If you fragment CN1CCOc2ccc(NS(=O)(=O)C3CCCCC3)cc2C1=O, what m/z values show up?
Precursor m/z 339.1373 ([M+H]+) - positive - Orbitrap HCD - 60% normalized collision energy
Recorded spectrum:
44.0495 (4, C2H6N+), 55.0542 (48, C4H7+), 58.0651 (24, C3H8N+), 72.0443 (8, C3H6NO+), 80.0494 (5, C5H6N+), 83.0854 (14, C6H11+), 93.0572 (4, C6H7N+), 106.0650 (5, C7H8N+), 108.0443 (100, C6H6NO+), 108.0807 (4, C7H10N+), 134.0234 (4, C7H4NO2+), 134.0599 (19, C8H8NO+), 135.0678 (5, C8H9NO+), 136.0392 (16, C7H6NO2+), 136.0756 (9, C8H10NO+), 138.0712 (3), 152.0340 (31), 191.0812 (23, C10H11N2O2+), 193.0970 (35, C10H13N2O2+), 239.0480 (6, C10H11N2O3S+)
